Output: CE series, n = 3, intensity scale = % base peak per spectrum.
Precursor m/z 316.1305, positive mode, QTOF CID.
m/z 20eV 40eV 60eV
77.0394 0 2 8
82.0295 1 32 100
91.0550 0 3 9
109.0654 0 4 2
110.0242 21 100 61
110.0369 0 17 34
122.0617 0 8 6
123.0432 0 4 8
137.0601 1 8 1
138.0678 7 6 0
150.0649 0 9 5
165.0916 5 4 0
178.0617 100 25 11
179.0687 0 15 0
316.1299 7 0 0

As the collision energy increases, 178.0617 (C8H8N3O2+) gives way to 82.0295 (C4H4NO+) as the dominant ion.
adduct	[M+H]+
fragments	178.0617 C8H8N3O2+, 110.0369 C4H4N3O+, 82.0295 C4H4NO+
formula	C16H17N3O4
smiles	CCOc1ccc(OC(C)c2nnc(-c3ocnc3C)o2)cc1
